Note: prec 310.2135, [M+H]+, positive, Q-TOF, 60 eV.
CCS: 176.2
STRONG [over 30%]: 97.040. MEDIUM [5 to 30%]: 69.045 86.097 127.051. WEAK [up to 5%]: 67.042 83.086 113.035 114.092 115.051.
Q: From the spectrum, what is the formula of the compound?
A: C16H27N3O3
Q: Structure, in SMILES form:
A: CC(C)CN(C(=O)COCc1nc(C)no1)C1CCCCC1
